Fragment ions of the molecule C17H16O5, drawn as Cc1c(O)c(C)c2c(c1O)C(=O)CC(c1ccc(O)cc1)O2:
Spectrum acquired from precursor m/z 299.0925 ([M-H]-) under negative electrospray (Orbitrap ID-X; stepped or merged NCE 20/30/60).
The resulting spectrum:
peak(79.018, 26) peak(91.055, 6) [C7H7-] peak(93.034, 6) [C6H5O-] peak(111.045, 7) [C6H7O2-] peak(119.050, 47) [C8H7O-] peak(135.045, 15) [C8H7O2-] peak(179.035, 51) [C9H7O4-] peak(193.050, 6) [C10H9O4-] peak(205.050, 6) [C11H9O4-] peak(299.091, 100) [C17H15O5-]
